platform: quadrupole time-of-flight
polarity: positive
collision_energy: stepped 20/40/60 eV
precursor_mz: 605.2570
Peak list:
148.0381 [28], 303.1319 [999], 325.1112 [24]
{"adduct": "[2M+H]+", "formula": "C14H17F3N2O2", "fragments": "303.1319 C14H18F3N2O2+", "smiles": "O=C(c1ccncc1C(F)(F)F)N1CC(C)OC(C)(C)C1"}
